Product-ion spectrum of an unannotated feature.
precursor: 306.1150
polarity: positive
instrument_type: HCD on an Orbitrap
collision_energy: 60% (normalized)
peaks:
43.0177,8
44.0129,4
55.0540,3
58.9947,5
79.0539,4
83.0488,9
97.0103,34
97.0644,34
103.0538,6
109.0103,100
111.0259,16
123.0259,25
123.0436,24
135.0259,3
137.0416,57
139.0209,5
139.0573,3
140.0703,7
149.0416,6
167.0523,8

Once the [M+H]+ adduct is accounted for, M = 306.1150 - 1.0073 = 305.1077 Da.
19 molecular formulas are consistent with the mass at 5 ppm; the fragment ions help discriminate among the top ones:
C11H20ClN5OS 0.0 ppm, 91%
C10H20N5O2PS +0.6 ppm, 100%
C9H16FN7O2S +2.3 ppm, 100%
C16H19NO3S -2.8 ppm, 100%
Coverage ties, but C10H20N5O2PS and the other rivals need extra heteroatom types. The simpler C16H19NO3S is right (-2.8 ppm; RDBE 8).
Peak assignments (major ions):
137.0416 C8H9S+, loss of C8H11NO3
123.0259 C7H7S+, loss of C9H13NO3
109.0103 C6H5S+, loss of C10H15NO3
97.0644 C6H9O+, loss of C10H11NO2S
97.0103 C5H5S+, loss of C11H15NO3
These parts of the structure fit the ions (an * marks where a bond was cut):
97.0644 *c1cc(C)oc1C
Confirmed: c1(C(=O)NC2(c3cccs3)CCOCC2)cc(C)oc1C (C16H19NO3S).
